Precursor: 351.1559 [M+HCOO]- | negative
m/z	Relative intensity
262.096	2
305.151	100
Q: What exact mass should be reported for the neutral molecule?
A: 306.1580
Q: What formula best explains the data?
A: C16H22N2O4
Q: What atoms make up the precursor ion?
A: C17H23N2O6-
Q: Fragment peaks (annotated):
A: 305.151 C16H21N2O4-
Q: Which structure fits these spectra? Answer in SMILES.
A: COc1cc(NC(=O)C2CCCC(=O)N2)ccc1OC(C)C
Q: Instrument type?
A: Orbitrap ID-X
Q: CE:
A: 15% (normalized)
